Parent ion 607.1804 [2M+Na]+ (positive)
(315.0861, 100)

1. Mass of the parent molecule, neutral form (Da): 292.0960
2. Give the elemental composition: C16H12N4O2
3. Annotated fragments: 315.0861 C16H12N4NaO2+
4. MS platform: Bruker timsTOF Pro 2
5. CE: 20/40/60 eV combined
6. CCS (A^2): 241.3
